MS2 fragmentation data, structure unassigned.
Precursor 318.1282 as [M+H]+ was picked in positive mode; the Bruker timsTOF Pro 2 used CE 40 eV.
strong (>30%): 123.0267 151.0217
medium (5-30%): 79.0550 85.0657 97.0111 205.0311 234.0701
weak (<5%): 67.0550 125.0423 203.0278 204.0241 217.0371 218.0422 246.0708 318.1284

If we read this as [M+H]+, the neutral should be 318.1282 - 1.0073 = 317.1209 Da.
For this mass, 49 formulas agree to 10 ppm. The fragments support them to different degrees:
C13H20FN3O3S -0.1 ppm, 78%
C14H24NO3PS -1.7 ppm, 78%
C15H24ClNO2S -2.2 ppm, 76%
C16H19N3O2S +3.5 ppm, 89%
C13H23N3O2S2 -7.1 ppm, 77%
best_formula=C16H19N3O2S ppm_error=+3.5 rdbe=9
Taking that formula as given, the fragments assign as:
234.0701 C11H12N3OS+, loss of C5H8O
204.0241 C9H6N3OS+, loss of C7H14O
151.0217 C8H7OS+, loss of C8H13N3O
125.0423 C7H9S+, loss of C9H11N3O2
123.0267 C7H7S+, loss of C9H13N3O2
97.0111 C5H5S+, loss of C11H15N3O2
85.0657 C5H9O+, loss of C11H11N3OS
67.0550 C5H7+, loss of C11H13N3O2S
Proposed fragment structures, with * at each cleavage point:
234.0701 *n1cc(NC(=O)c2sccc2C2CC2)cn1
204.0241 *Cn1cc(NC(=O)c2sccc2*)cn1
151.0217 *C(=O)c1sccc1C1CC1
125.0423 *c1sccc1C1CC1
Result: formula C16H19N3O2S, SMILES O=C(Nc1cnn(CC2CCCO2)c1)c1sccc1C1CC1
